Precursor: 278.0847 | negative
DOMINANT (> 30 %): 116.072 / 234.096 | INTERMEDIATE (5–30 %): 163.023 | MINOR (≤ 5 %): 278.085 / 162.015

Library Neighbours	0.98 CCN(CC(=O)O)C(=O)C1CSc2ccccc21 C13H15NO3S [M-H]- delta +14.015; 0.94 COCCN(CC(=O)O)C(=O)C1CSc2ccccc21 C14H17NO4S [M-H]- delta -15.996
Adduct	[M-H]-
Formula	C14H17NO3S
Precursor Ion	C14H16NO3S-
Smiles	CCCN(CC(=O)O)C(=O)C1CSc2ccccc21
Instrument	Bruker timsTOF Pro 2
Collision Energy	20 eV
Ccs	167.0
